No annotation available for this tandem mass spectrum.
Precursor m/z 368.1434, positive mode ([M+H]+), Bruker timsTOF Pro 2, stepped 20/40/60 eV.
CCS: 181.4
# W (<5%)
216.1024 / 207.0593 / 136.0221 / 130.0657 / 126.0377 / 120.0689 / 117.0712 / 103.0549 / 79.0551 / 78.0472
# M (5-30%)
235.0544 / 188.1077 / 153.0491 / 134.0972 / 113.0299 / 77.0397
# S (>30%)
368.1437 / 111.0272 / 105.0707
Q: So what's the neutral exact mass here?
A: 367.1354
Q: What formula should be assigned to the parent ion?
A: C20H22N3O2S+
Q: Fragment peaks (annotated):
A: 188.1077 C12H14NO+; 153.0491 C7H9N2S+; 134.0972 C9H12N+; 111.0272 C6H7S+; 105.0707 C8H9+
Q: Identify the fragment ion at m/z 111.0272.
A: C6H7S+
Q: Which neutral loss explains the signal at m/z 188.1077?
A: C8H8N2OS
Q: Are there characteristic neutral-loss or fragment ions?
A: 77.0397 = phenyl
Q: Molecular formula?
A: C20H21N3O2S
Q: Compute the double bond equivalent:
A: 12
Q: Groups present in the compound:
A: lactam; benzene ring; thiophene
Q: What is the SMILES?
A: Cc1ccc(Cc2noc(C3CC(=O)N(CCc4ccccc4)C3)n2)s1
